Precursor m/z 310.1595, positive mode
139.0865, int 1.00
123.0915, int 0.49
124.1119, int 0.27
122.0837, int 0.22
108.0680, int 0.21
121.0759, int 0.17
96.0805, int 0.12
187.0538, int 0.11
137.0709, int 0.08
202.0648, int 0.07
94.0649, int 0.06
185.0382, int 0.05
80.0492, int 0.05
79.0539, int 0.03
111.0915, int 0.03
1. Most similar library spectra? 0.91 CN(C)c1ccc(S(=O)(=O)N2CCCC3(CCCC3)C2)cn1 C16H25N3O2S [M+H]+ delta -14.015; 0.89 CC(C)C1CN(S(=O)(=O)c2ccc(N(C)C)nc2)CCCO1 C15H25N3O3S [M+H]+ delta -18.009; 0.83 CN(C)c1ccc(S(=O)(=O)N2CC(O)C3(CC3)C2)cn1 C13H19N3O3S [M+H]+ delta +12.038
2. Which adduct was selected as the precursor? [M+H]+
3. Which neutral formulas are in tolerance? C10H18F3N7O (-0.9 ppm), C14H28ClNO2S (-2.3 ppm), C15H23N3O2S (+3.6 ppm); 15 CHNOPSFCl formulas within 5 ppm
4. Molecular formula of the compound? C15H23N3O2S
5. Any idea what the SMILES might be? CN(C)c1ccc(S(=O)(=O)N2CCCC2C2CCC2)cn1
6. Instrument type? Orbitrap ID-X
7. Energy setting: 45% (normalized)
